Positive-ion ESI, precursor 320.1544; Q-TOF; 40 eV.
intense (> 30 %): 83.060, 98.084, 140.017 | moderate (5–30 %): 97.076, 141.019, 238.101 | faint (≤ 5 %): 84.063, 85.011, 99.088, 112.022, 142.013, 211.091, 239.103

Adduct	[M+H]+
Neutral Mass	319.1467
Formula	C15H21N5OS
Precursor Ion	C15H22N5OS+
Fragments	238.101 C11H16N3OS+; 140.017 C6H6NOS+; 98.084 C5H10N2+; 97.076 C5H9N2+; 83.060 C4H7N2+
Groups	amide, tertiary amine, piperazine, imidazole, thiazole
Smiles	N1(C(=O)c2scnc2CC)CCN(C)C(c2nccn2C)C1
